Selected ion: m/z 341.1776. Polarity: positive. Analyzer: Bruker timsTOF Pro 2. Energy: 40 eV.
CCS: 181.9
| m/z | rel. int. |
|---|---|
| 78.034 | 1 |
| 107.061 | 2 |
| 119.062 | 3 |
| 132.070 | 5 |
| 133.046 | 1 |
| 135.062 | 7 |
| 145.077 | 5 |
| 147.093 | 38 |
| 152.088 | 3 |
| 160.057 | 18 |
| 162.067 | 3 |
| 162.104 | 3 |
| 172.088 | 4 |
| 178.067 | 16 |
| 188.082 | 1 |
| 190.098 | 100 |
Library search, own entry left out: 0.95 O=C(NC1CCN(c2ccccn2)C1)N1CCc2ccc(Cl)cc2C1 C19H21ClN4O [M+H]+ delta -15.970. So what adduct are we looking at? [M+H]+. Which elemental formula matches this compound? C19H21FN4O. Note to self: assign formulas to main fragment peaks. 190.098 C10H12N3O+; 178.067 C10H9FNO+; 160.057 C10H7FN+. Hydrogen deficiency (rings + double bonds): 11. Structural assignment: n1ccccc1N1CCC(NC(=O)N2CCc3ccc(F)cc3C2)C1.
